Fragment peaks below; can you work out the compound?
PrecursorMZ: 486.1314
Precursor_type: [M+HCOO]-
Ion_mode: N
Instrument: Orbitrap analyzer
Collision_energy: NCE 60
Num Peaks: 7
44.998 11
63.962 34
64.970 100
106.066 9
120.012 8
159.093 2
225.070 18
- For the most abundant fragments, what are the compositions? 225.070 C10H13N2O2S-; 120.012 C3H6NO2S-; 106.066 C7H8N-; 64.970 HO2S-; 63.962 O2S-
- Fragment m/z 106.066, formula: C7H8N-
- m/z 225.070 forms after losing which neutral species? C11H10F3NO3
- From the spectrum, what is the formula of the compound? C20H22F3N3O3S
- IHD? 10
- Structure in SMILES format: O=C(NCCS(=O)(=O)N1CCN(c2ccccc2)CC1)c1ccccc1C(F)(F)F
